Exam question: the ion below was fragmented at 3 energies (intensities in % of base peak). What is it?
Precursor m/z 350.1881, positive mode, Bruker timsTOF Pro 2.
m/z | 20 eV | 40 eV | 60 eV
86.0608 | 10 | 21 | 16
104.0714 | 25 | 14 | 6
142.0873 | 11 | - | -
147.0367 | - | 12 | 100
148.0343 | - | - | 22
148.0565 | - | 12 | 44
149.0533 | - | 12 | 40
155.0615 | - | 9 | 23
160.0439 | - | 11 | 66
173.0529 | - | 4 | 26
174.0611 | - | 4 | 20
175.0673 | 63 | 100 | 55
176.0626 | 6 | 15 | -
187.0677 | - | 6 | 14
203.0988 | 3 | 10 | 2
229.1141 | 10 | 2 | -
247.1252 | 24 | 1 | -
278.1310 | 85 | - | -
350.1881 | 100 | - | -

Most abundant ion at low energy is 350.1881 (C18H25FN3O3+); at high energy it is 147.0367 (C8H4FN2+).
Question: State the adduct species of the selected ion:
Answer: [M+H]+
Question: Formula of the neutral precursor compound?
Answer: C18H24FN3O3
Question: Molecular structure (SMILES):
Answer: CN(C)C(=O)COCC1CN(c2ccc(F)cc2C#N)CC(C)(C)O1
Question: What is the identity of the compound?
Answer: 2-{[4-(2-cyano-4-fluorophenyl)-6,6-dimethylmorpholin-2-yl]methoxy}-N,N-dimethylacetamide
